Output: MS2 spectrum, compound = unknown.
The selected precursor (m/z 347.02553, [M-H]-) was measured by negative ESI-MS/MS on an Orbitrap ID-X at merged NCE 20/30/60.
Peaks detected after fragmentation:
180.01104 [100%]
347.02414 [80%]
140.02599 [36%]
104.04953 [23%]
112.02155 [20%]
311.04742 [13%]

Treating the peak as [M-H]- leaves a neutral of 347.02553 + 1.0073 = 348.0328 Da.
Considering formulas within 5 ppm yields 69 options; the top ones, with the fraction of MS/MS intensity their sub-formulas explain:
C11H14Cl2N6OS +0.3 ppm, 100%
C10H14ClN6O2PS +0.9 ppm, 100%
C16H13ClN2O3S -2.1 ppm, 100%
Both C16H13ClN2O3S and C11H14Cl2N6OS annotate the same product ions, yet the formula is C16H13ClN2O3S (-2.1 ppm, RDBE 11).
Identify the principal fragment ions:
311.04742 C16H11N2O3S-, loss of hydrogen chloride (ClH)
180.01104 C8H6NO2S-, loss of C8H6ClNO
104.04953 C7H6N-, loss of C9H6ClNO3S
Annotation: c1c(C)ccc(NC(=O)c2c(O)c3sccc3n(C)c2=O)c1Cl, C16H13ClN2O3S
